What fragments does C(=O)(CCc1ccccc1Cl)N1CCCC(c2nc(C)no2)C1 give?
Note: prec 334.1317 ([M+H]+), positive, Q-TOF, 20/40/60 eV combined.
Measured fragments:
77.0391:8 82.0655:6 84.0812:9 95.0613:3 103.0551:34 112.0768:3 125.0161:11 125.0721:2 139.0319:45 139.0875:37 151.0874:3 167.0266:2 168.1140:100 334.1321:50
Ion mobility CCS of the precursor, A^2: 167.0
